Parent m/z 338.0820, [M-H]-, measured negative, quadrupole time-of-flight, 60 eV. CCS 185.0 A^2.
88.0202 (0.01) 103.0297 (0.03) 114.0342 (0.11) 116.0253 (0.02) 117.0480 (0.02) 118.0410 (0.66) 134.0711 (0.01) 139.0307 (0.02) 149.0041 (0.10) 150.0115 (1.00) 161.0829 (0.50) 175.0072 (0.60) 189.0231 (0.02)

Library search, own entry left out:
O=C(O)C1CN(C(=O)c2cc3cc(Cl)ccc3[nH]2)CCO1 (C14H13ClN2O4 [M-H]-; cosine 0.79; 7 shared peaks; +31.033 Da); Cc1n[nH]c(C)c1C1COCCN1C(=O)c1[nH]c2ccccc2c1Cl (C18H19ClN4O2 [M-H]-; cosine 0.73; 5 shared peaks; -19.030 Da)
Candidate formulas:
C17H14ClN5O (+1.7 ppm), C9H18ClF4N5S (-4.4 ppm), C8H19F2N3O7S (-5.6 ppm), C8H15F2N9S2 (+9.7 ppm); 85 CHNOPSFCl formulas within 10 ppm
Formula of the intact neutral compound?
C17H14ClN5O
Structure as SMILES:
N#Cc1cccnc1NCCNC(=O)c1c[nH]c2cc(Cl)ccc12
State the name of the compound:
6-chloro-N-{2-[(3-cyanopyridin-2-yl)amino]ethyl}-1H-indole-3-carboxamide
